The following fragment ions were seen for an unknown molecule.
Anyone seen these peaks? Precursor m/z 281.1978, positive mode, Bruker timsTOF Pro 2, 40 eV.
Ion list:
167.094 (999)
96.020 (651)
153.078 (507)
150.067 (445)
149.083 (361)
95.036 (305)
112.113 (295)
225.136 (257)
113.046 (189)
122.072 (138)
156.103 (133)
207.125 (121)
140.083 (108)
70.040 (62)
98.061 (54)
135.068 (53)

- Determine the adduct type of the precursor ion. [M+H]+
- Empirical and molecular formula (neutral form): C14H24N4O2
- Which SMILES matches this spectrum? CC1COC(C)(C)CN1C(=O)c1ncn(C(C)(C)C)n1
